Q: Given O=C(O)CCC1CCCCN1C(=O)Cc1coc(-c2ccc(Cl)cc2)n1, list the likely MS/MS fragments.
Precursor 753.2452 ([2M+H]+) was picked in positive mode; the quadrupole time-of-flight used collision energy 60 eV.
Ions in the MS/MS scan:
+++ (over 30%)	377.1263
++ (5 to 30%)	140.1072
+ (up to 5%)	142.1129 158.1175 192.0206 194.0227 220.0179
CCS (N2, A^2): 255.0
